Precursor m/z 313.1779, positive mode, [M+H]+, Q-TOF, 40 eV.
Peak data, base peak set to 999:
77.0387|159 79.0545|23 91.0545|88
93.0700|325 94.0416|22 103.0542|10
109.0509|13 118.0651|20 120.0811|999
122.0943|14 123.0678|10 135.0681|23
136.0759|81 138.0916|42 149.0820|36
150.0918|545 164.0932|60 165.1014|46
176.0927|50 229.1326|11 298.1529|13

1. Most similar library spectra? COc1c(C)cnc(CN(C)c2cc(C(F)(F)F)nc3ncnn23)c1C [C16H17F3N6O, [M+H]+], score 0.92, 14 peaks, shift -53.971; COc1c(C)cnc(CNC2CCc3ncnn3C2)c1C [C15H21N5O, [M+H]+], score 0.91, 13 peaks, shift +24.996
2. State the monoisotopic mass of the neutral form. 312.1699
3. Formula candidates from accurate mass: C16H20N6O (+2.4 ppm), C12H28N2O5S (-4.1 ppm), C14H30Cl2N2O (-9.3 ppm); 31 CHNOPSFCl formulas within 10 ppm
4. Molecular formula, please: C16H20N6O
5. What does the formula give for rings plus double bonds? 10
6. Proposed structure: COc1c(C)cnc(CNc2c(C)c(C)nc3ncnn23)c1C
